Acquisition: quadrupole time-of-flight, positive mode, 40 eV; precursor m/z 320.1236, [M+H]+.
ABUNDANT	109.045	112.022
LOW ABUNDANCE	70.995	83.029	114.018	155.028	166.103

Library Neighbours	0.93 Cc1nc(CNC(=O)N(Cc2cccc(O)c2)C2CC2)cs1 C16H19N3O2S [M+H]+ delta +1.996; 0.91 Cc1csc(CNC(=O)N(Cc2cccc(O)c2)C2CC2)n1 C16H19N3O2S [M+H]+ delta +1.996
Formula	C16H18FN3OS
Fragments	155.028 C6H7N2OS+; 112.022 C5H6NS+; 109.045 C7H6F+
Smiles	Cc1nc(CNC(=O)N(Cc2ccccc2F)C2CC2)cs1
